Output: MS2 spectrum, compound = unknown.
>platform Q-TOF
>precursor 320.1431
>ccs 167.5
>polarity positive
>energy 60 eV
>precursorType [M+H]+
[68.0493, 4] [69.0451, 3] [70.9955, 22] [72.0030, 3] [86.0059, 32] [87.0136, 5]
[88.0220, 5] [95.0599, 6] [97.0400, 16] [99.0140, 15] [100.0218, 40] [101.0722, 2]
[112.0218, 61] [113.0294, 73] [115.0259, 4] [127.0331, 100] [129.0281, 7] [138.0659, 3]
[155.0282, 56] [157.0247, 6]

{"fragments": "155.0282 C6H7N2OS+; 127.0331 C5H7N2S+; 113.0294 C5H7NS+; 112.0218 C5H6NS+; 100.0218 C4H6NS+", "formula": "C16H21N3O2S", "rdbe": "8", "smiles": "Cc1ncc(CNC(=O)NCC(C)Oc2ccccc2C)s1"}
